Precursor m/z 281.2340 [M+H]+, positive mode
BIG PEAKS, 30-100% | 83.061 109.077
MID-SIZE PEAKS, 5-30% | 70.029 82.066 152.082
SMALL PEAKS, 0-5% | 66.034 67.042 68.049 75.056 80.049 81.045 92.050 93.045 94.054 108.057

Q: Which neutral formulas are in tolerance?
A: C15H28N4O (+1.5 ppm), C12H29FN4O2 (-2.6 ppm), C8H25FN10 (+7.0 ppm)
Q: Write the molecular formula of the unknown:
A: C15H28N4O
Q: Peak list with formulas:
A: 152.082 C7H10N3O+; 109.077 C6H9N2+; 83.061 C4H7N2+; 82.066 C5H8N+; 70.029 C3H4NO+
Q: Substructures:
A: urea, pyrazole
Q: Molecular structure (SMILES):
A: Cc1nn(C(C)(C)C)cc1C(C)NC(=O)N(C)C(C)C
Q: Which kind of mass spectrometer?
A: Bruker timsTOF Pro 2
Q: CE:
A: 60 eV
Q: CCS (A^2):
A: 173.6
